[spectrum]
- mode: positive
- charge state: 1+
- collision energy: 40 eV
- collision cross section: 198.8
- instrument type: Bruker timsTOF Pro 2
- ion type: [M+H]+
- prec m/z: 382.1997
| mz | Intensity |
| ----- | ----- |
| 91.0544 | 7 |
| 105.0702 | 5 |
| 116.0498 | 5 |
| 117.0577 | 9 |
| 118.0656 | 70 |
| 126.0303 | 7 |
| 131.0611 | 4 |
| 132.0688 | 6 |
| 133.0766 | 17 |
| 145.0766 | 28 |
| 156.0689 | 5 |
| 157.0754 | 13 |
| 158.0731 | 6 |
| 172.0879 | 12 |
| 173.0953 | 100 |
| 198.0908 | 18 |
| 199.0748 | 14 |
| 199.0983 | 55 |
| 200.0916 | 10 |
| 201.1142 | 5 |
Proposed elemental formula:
C19H23N7O2
Annotated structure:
Cc1ccc(-c2nnn(Cc3nc(CC(=O)NC4CCCCC4)no3)n2)cc1
